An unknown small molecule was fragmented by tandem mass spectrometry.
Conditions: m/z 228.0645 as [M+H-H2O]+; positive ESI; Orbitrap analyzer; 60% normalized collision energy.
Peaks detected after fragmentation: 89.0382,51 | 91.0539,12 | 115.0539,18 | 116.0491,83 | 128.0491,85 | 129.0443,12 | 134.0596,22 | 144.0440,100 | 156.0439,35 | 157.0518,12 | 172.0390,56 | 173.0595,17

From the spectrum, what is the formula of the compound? C13H11NO4. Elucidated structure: c1(-c2ccc3c(c2)OCCO3)c[nH]cc1C(=O)O.
